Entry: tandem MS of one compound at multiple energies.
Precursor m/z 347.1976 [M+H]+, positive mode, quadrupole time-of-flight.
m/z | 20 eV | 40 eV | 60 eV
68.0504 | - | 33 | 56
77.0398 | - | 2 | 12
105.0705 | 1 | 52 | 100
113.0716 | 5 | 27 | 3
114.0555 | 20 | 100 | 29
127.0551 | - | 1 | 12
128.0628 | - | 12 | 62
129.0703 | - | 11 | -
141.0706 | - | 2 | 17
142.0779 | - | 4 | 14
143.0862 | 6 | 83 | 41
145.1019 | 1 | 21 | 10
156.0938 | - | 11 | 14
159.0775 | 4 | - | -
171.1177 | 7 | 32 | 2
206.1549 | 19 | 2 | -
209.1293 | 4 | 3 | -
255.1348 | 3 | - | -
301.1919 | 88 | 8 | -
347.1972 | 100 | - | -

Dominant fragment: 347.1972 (C19H27N2O4+) at low energy, 105.0705 (C8H9+) at high energy.
1. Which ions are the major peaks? 301.1919 C18H25N2O2+, 206.1549 C13H20NO+, 171.1177 C13H15+, 156.0938 C12H12+, 145.1019 C11H13+, 143.0862 C11H11+, 142.0779 C11H10+, 141.0706 C11H9+
2. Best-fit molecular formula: C19H26N2O4
3. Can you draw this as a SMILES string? C1CC(CNC(=O)C2CCC(C(=O)O)N2)(c2ccccc2C)CCO1
